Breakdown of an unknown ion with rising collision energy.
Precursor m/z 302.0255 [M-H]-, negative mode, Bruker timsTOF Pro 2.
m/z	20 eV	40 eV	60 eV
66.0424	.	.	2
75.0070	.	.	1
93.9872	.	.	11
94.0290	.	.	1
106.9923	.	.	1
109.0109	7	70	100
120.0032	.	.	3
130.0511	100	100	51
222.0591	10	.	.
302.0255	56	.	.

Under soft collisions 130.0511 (C5H8NO3-) leads; under hard collisions 109.0109 (C6H5S-) leads.
Fragments: 222.0591 C11H12NO2S-; 130.0511 C5H8NO3-; 109.0109 C6H5S-; 93.9872 C5H2S-
Formula: C12H14ClNO4S
Name: 4-[3-(5-chlorothiophen-2-yl)propanoyl]morpholine-2-carboxylic acid
Smiles: OC(=O)C1CN(C(=O)CCc2ccc(Cl)s2)CCO1
